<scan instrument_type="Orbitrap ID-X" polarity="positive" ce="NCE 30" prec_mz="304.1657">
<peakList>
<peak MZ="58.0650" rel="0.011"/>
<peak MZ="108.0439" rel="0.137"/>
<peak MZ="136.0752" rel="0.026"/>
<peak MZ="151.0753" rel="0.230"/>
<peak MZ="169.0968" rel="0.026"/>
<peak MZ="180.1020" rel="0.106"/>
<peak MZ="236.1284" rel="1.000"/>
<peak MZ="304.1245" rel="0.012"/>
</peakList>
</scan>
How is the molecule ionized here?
[M+H]+
Ion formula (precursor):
C16H22N3O3+
Give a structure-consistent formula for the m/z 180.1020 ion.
C10H14NO2+
Neutral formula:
C16H21N3O3
Sum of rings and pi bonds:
8
Functional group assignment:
amide; methoxy; benzene ring; imidazole
Structural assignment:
COc1ccc(CC(=O)NCCCn2ccnc2)cc1OC
